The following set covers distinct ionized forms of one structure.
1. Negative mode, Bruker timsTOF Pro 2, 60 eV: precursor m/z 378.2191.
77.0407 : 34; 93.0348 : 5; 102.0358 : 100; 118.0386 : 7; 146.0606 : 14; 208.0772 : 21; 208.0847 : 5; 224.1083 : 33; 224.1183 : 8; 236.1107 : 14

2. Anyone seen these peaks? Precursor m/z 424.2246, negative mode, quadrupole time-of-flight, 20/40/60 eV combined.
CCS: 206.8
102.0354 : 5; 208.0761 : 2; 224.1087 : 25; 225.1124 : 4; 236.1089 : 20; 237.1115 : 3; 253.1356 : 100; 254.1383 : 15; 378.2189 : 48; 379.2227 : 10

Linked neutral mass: 379.2264 from 378.2191 as [M-H]-, 379.2264 from 424.2246 as [M+HCOO]-
{"formula": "C23H29N3O2", "fragments": "from the [M-H]- precursor, 224.1083 C15H14NO-, 208.0772 C14H10NO-, 146.0606 C9H8NO-, 102.0358 C7H4N-, 77.0407 C6H5-", "smiles": "O=C(CCNC(=O)NC1CCCCC1)NC(c1ccccc1)c1ccccc1"}
